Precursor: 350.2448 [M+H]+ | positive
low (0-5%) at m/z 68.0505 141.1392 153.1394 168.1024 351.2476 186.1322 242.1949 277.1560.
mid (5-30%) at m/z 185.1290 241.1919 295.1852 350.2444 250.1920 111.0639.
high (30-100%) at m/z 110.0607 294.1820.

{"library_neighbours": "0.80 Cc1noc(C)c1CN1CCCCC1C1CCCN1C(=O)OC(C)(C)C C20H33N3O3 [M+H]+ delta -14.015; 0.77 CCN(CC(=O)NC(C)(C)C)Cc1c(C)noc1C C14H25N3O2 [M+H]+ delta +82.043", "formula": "C19H31N3O3", "fragments": "294.1820 C15H24N3O3+; 250.1920 C14H24N3O+; 241.1919 C13H25N2O2+; 185.1290 C9H17N2O2+; 110.0607 C6H8NO+", "smiles": "Cc1noc(C)c1CNC1CCC2(CC1)CN(C(=O)OC(C)(C)C)C2", "instrument": "Bruker timsTOF Pro 2", "collision_energy": "20 eV", "ccs": "205.5"}
